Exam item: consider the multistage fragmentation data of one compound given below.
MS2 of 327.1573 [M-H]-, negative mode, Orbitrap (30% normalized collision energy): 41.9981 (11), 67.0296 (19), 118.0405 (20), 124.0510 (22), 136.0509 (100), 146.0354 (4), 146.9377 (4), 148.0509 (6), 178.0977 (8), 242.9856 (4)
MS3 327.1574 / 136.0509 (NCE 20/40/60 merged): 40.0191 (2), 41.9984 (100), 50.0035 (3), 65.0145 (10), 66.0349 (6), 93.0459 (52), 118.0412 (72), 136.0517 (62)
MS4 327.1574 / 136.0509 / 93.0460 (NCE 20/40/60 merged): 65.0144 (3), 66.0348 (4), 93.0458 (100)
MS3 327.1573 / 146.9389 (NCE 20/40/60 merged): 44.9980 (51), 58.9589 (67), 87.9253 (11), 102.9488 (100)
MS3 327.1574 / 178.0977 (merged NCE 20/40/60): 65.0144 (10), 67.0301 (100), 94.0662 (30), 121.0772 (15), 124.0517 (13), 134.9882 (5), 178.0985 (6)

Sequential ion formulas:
C16H19N6O2-, minus C10H13N3O gives C6H6N3O-, minus CHNO gives C5H5N2-
C16H19N6O2-, minus C7H7N3O gives C9H12N3O-
Question: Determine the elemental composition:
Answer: C16H20N6O2
Question: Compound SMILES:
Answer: n1c(C(=O)NC)ccn1C1CCCN(c2ccncc2C(N)=O)C1
